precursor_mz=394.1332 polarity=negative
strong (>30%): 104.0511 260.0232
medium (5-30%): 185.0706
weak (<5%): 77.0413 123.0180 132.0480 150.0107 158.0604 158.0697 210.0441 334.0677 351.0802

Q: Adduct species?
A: [M-H]-
Q: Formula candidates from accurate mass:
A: C22H22ClN3O2 (+1.1 ppm), C11H20F2N9O3P (+2.5 ppm), C12H22FN7O5S (+4.5 ppm), C15H27ClFN5S2 (+6.2 ppm); 126 CHNOPSFCl formulas within 10 ppm
Q: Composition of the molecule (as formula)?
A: C22H22ClN3O2
Q: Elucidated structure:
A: CC(C)C(NC(=O)c1ccc(=O)n(Cc2ccccc2)n1)c1ccc(Cl)cc1
Q: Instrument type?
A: Bruker timsTOF Pro 2
Q: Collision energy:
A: 40 eV
Q: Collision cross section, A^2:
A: 202.6
